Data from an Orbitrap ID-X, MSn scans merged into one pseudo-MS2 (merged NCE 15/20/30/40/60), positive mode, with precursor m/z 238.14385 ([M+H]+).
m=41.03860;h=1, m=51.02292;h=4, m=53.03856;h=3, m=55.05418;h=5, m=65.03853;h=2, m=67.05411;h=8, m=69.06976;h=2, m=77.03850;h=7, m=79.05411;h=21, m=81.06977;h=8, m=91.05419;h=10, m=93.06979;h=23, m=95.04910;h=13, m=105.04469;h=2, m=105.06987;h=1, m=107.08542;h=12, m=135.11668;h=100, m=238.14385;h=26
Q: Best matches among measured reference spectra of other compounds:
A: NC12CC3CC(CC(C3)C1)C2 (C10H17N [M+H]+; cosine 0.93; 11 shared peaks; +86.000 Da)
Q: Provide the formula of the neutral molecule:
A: C13H19NO3
Q: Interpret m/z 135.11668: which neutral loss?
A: C3H5NO3
Q: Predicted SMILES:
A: O=C(O)CNC(=O)C12CC3CC(CC(C3)C1)C2
